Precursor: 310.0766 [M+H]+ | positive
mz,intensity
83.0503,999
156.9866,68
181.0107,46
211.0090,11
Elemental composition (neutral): C14H13ClFN3O2
For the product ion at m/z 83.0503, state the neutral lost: C9H7ClFN3O
In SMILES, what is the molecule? CC1CC1C(=O)NCc1noc(-c2ccc(Cl)cc2F)n1
Instrument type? Bruker timsTOF Pro 2
Energy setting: 40 eV
CCS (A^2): 168.5
